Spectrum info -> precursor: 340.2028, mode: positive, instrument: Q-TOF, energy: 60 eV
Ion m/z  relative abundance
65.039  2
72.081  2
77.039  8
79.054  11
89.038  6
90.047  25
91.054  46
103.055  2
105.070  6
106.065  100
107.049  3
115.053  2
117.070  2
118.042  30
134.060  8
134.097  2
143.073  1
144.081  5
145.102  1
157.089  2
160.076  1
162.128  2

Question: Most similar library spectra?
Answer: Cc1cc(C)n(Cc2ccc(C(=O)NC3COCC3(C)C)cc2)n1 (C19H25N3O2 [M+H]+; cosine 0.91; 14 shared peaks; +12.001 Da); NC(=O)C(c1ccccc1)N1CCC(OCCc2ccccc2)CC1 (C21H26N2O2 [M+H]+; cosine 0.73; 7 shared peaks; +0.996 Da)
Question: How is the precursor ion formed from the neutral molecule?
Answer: [M+H]+
Question: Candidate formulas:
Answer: C20H25N3O2 (+2.5 ppm), C10H26FN9OS (-2.9 ppm), C13H22FN9O (+7.0 ppm), C15H23F2N7 (-8.2 ppm); 29 CHNOPSFCl formulas within 10 ppm
Question: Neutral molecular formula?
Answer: C20H25N3O2
Question: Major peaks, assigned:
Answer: 106.065 C7H8N+; 91.054 C7H7+; 90.047 C7H6+; 79.054 C6H7+; 77.039 C6H5+
Question: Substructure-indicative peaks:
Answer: 91.054 = benzyl/tropylium; 77.039 = phenyl
Question: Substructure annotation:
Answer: amide, secondary amine, benzene ring
Question: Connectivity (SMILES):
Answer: CCC(C)NC(=O)c1ccc(CNC(C(N)=O)c2ccccc2)cc1
Question: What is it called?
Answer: N-(butan-2-yl)-4-({[carbamoyl(phenyl)methyl]amino}methyl)benzamide
